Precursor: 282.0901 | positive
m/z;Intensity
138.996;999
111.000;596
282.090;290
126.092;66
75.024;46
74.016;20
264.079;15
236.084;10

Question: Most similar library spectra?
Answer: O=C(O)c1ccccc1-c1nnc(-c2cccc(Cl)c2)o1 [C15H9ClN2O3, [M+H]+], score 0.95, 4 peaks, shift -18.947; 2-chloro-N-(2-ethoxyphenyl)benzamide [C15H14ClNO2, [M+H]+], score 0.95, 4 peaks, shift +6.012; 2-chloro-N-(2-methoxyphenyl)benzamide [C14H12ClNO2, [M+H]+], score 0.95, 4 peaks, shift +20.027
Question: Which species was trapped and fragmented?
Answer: [M+H]+
Question: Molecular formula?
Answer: C14H16ClNO3
Question: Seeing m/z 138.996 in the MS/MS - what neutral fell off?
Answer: C7H13NO2
Question: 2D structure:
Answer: CC1CC(C(=O)O)CCN1C(=O)c1cccc(Cl)c1
Question: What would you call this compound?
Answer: rac-(2R,4R)-1-(3-chlorobenzoyl)-2-methylpiperidine-4-carboxylic acid
Question: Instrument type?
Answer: Bruker timsTOF Pro 2
Question: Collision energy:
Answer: 20/40/60 eV combined
